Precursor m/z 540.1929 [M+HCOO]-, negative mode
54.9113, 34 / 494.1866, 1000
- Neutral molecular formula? C25H29N5O4S
- formula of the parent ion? C26H30N5O6S-
- Structure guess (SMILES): CC(=O)Nc1ccc(NC(=O)C2CCN(S(=O)(=O)c3c(C)nn(-c4ccccc4)c3C)CC2)cc1
- What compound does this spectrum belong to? 1-[(3,5-DIMETHYL-1-PHENYL-1H-PYRAZOL-4-YL)SULFONYL]-N-(4-ACETAMIDOPHENYL)PIPERIDINE-4-CARBOXAMIDE
- Instrument: Orbitrap ID-X
- Energy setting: 20% (normalized)
